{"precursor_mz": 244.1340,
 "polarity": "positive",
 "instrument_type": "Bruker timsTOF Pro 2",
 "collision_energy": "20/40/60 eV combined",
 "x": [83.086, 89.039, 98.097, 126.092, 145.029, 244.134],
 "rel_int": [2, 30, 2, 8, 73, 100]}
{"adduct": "[M+H]+", "formula": "C15H17NO2", "groups": "amide; benzene ring; piperidine; furan", "smiles": "CC1CCN(C(=O)c2cc3ccccc3o2)CC1"}
